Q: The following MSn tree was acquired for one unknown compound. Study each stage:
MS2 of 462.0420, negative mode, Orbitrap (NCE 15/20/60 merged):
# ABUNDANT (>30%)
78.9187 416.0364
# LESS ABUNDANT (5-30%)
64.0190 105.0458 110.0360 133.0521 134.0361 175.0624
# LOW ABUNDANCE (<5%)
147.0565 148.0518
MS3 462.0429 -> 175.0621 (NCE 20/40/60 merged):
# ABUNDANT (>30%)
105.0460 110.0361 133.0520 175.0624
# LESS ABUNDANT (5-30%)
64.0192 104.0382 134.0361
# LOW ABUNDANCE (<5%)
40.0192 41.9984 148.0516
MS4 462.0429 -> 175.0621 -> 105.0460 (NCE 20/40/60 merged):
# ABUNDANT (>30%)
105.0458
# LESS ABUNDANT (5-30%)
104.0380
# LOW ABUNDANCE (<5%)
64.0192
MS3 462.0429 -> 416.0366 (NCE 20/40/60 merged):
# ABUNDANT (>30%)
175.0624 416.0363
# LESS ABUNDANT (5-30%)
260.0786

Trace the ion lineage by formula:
C18H17BrN5O5- -(C10H10BrNO4)-> C8H7N4O-
C18H17BrN5O5- -(CH2O2)-> C17H15BrN5O3-
- What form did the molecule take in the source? [M+HCOO]-
- Which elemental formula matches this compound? C17H16BrN5O3
- Tentative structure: Cc1c(C(=O)NCC(O)c2cccc(Br)c2)cnn1-c1ccc(=O)[nH]n1
